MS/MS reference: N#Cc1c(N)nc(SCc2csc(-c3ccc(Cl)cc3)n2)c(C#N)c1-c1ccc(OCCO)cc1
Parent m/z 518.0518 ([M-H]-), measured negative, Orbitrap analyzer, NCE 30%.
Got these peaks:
484.0622, 100%
279.0877, 100% <C15H11N4O2->
518.0498, 93% <C25H17ClN5O2S2->
491.0387, 38% <C24H16ClN4O2S2->
311.0597, 37%
310.0518, 18%
446.0051, 12%
439.0283, 10%
252.0770, 9% <C14H10N3O2->
458.0590, 9%
485.0701, 5%
234.0539, 5%
473.0160, 4%
348.0669, 4%
57.9754, 3%
227.0823, 3%
381.0470, 2%
464.0274, 2%
